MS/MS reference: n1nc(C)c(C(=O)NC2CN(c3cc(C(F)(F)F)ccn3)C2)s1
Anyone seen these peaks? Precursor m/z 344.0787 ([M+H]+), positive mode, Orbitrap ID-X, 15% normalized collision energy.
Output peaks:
73.010 <264> 154.032 <458> 187.048 <254>[C8H6F3N2+] 201.063 <256>[C9H8F3N2+] 235.051 <549> 244.069 <170>[C10H9F3N3O+] 316.072 <1000> 344.079 <134>[C13H13F3N5OS+]
